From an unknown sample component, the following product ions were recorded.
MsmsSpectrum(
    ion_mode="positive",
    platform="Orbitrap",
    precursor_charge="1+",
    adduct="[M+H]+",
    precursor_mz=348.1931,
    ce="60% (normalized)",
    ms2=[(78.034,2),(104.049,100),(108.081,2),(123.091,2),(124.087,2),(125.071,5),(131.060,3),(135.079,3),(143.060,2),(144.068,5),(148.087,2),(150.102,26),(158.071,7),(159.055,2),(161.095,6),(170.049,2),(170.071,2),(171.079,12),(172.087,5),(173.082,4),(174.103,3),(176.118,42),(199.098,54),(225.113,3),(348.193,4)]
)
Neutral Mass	347.1858
Fragments	199.098 C11H11N4+; 176.118 C10H14N3+; 161.095 C9H11N3+; 158.071 C9H8N3+; 150.102 C8H12N3+
Formula	C19H21N7
Rdbe	13
Smiles	CCc1cnc(N2CCN(c3ccc(-c4ccncc4)nn3)CC2)nc1
